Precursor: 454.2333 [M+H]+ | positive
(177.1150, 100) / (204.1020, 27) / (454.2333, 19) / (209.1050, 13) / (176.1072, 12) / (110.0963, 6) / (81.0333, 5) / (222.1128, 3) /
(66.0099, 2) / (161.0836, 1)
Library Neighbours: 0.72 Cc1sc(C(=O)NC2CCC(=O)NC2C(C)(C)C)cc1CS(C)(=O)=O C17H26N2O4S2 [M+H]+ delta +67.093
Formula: C25H31N3O5
Rdbe: 12
Smiles: CCc1cc(-c2noc(-c3cc(OC)nc(C4CCCC4)c3)n2)cc(C)c1OCC(O)CO
Name: Cenerimod
Instrument: Orbitrap ID-X
Collision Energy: stepped or merged NCE 20/45/60
